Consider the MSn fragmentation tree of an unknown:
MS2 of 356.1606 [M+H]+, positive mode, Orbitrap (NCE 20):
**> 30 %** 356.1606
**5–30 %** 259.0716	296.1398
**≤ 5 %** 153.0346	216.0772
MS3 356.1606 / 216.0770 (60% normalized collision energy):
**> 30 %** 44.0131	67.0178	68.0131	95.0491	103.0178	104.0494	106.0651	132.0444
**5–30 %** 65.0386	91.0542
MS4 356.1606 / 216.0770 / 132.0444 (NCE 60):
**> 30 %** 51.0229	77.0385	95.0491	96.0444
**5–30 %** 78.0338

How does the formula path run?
C19H22N3O4+, minus C8H12O2 gives C11H10N3O2+
FORMULA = C19H21N3O4
SMILES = COC(=O)Cc1cc(=O)n(-c2ccc(C(=O)N3C4CCC3CC4)cc2)[nH]1
